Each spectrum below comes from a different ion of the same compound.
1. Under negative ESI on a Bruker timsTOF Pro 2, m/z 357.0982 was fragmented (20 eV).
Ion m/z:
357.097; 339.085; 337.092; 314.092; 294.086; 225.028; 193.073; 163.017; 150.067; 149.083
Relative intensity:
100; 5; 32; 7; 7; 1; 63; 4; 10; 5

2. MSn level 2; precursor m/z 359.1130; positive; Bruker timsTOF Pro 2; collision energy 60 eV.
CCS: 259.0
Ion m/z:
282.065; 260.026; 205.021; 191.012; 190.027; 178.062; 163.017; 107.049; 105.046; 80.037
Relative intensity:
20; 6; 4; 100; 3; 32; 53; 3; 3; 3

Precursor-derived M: 358.1055 from 357.0982 as [M-H]-; 358.1057 from 359.1130 as [M+H]+.
Formula	C15H14F4N4O2
Fragments	from the [M+H]+ precursor, 282.065 C13H8F4N3+, 191.012 C8H3F4O+, 178.062 C8H8N3O2+
Smiles	CC(C)c1n[nH]c(C(N)=O)c1NC(=O)c1cccc(C(F)(F)F)c1F
